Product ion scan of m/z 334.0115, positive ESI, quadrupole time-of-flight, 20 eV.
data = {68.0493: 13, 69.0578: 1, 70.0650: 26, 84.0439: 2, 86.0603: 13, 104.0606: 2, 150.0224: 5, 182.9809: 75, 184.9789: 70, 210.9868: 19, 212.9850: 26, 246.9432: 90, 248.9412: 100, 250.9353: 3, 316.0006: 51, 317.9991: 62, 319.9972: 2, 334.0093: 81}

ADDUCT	[M+H]+
FORMULA	C12H16BrNO3S
SMILES	Cc1cc(S(=O)(=O)N2CCC(O)C2)c(C)cc1Br
